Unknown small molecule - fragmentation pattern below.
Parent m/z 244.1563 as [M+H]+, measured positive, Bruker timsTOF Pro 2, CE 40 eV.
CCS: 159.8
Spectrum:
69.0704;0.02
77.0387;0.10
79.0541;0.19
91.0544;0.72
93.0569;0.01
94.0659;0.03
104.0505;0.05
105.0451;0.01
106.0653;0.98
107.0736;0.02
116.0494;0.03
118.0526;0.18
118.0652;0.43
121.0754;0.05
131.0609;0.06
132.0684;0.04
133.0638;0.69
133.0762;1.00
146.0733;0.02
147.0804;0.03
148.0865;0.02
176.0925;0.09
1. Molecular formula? C13H17N5
2. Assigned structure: Cc1ccc(-n2nnnc2NC2CCCC2)cc1
3. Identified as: N-cyclopentyl-1-(4-methylphenyl)-1H-1,2,3,4-tetrazol-5-amine
